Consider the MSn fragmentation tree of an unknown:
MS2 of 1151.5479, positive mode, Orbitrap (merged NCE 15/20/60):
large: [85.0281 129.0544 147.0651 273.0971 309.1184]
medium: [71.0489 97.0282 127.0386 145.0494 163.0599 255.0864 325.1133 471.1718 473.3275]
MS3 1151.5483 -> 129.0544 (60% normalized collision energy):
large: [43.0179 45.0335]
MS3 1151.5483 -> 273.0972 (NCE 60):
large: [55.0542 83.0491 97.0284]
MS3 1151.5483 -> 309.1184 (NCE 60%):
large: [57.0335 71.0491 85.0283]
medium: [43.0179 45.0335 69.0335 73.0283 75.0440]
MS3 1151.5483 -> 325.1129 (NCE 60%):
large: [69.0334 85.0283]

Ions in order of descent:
C54H87O26+ -(C48H78O23)-> C6H9O3+
C54H87O26+ -(C42H70O19)-> C12H17O7+
C54H87O26+ -(C42H66O17)-> C12H21O9+
C54H87O26+ -(C42H66O16)-> C12H21O10+
Which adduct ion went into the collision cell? [M+H]+. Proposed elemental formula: C54H86O26. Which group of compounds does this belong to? Prenol lipids / Terpene glycosides. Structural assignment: C12(C)CCC3(C(=O)OC4OC(COC5OC(CO)C(OC6OC(C)C(O)C(O)C6O)C(O)C5O)C(O)C(O)C4OC4OC(CO)C(O)C(O)C4O)C(O)CC(C)(C)CC3C1=CCC1C3(C)CC(O)C(O)C(C)(C(=O)O)C3CCC12C.
